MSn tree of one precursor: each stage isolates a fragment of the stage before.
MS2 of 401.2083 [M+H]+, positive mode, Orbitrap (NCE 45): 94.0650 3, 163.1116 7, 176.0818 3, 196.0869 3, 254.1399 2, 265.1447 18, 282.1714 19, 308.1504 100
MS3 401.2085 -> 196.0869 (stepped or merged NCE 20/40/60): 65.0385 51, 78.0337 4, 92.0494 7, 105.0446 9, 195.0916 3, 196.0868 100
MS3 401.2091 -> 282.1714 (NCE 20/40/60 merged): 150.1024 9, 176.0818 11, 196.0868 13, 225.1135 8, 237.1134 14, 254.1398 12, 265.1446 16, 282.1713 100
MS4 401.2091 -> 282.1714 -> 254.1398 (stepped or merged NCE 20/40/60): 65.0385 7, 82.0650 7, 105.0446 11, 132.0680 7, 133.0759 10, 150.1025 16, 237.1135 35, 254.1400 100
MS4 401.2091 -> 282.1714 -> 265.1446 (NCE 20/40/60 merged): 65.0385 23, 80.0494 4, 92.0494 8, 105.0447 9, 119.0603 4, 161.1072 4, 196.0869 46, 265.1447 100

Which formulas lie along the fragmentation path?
C23H25N6O+ -(C11H15N3O)-> C12H10N3+
C23H25N6O+ -(C7H5NO)-> C16H20N5+ -(C2H4)-> C14H16N5+
C23H25N6O+ -(C7H5NO)-> C16H20N5+ -(H3N)-> C16H17N4+
formula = C23H24N6O
smiles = O=C(Nc1ccccc1)N1CCC(Nc2nc(-c3cccnc3)nc3c2CCC3)C1
